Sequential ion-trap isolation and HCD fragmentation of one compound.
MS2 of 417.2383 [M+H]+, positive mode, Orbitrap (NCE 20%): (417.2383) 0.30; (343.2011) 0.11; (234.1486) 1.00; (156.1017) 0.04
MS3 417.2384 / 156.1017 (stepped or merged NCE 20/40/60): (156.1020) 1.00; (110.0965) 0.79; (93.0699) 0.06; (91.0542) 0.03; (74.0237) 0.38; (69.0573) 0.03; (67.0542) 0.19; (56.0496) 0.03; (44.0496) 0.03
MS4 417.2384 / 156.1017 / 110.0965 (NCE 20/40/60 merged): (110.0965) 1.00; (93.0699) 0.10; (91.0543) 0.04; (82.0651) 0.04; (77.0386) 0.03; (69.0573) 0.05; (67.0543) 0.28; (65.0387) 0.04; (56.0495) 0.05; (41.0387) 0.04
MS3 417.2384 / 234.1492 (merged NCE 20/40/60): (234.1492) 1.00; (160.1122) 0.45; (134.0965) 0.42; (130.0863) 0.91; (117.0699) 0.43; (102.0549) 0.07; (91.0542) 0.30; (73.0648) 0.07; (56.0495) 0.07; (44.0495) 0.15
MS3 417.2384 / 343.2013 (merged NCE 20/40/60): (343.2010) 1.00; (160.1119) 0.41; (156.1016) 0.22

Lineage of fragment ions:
C23H33N2O5+, minus C15H19NO3 gives C8H14NO2+, minus CH2O2 gives C7H12N+
C23H33N2O5+, minus C9H13NO3 gives C14H20NO2+
C23H33N2O5+, minus C3H6O2 gives C20H27N2O3+
Formula: C23H32N2O5. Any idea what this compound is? Ramipril (Altace). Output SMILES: CCOC(=O)C(CCc1ccccc1)NC(C)C(=O)N1C(C(=O)O)CC2CCCC21.
